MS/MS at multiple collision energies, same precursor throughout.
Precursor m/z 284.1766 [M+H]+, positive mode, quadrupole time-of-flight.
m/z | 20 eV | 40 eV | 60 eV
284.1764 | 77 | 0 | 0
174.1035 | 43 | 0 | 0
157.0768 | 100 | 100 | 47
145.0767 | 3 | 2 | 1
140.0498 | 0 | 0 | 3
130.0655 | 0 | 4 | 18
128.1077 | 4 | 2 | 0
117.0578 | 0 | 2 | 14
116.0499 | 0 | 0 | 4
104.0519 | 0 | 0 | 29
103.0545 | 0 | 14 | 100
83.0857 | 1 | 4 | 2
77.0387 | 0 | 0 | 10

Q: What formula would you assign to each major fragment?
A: 174.1035 C10H12N3+, 157.0768 C10H9N2+
Q: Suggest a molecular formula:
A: C17H21N3O
Q: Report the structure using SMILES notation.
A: C1CCCC1CC(=O)NCc1ncc(-c2ccccc2)[nH]1
